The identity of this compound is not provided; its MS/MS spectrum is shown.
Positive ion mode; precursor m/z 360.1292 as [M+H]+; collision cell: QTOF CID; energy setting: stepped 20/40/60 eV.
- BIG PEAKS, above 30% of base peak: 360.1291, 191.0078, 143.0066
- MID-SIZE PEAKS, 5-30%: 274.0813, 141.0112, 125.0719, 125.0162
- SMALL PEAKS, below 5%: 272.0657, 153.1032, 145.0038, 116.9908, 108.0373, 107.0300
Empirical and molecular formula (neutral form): C16H20ClF2N3O2. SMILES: O=C1NCCN1C1CCN(Cc2cc(Cl)ccc2OC(F)F)CC1.
